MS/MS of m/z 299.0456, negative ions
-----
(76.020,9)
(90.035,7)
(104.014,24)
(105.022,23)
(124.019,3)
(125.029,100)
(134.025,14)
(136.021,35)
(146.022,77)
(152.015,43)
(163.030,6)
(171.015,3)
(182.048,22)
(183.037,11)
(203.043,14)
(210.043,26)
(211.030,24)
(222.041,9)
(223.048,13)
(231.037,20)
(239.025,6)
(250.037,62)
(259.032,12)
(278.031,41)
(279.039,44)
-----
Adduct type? [M-H]-
What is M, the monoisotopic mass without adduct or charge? 300.0522
Which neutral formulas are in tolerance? C13H8F4N2O2 (+2.3 ppm), C11H13FN4OS2 (+4.6 ppm), C10H15ClF2N2O2S (+6.0 ppm), C17H13ClO3 (-8.2 ppm); 64 CHNOPSFCl formulas within 10 ppm
Give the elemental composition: C13H8F4N2O2
Q: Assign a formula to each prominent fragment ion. 279.039 C13H6F3N2O2-, 210.043 C12H6N2O2-, 152.015 C7H3FNO2-, 146.022 C6H3F3N-, 125.029 C6H4FNO-
Inferred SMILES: O=C(Nc1ccc(O)cc1F)c1cccnc1C(F)(F)F
Instrument: Bruker timsTOF Pro 2
Collision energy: 40 eV
Collision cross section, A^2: 157.0
